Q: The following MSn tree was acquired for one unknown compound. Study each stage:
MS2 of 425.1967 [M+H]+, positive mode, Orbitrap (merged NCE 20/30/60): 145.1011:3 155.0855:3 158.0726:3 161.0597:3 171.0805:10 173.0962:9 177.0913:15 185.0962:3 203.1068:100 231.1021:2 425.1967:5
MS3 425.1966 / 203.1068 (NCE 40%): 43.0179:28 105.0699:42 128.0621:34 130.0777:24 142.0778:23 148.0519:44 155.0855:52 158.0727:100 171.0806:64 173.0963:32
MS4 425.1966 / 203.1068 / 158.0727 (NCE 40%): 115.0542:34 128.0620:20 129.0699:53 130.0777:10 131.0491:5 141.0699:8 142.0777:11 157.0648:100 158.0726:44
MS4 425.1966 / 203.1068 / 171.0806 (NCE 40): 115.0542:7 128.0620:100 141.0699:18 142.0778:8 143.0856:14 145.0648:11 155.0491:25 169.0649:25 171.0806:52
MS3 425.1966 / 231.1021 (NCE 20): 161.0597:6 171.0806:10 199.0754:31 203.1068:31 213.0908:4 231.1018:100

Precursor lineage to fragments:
C25H29O6+, minus C12H14O4 gives C13H15O2+, minus C2H5O gives C11H10O+
C25H29O6+, minus C12H14O4 gives C13H15O2+, minus CH4O gives C12H11O+
C25H29O6+, minus C11H14O3 gives C14H15O3+
1. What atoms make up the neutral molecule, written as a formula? C25H28O6
2. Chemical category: Phenylpropanoids and polyketides > Stilbenes
3. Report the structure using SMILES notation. COc1c(CC(=O)c2cc3c(cc2O)OC(C)(C)C(O)C3)ccc2c1C=CC(C)(C)O2
4. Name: Dihydromunduletone
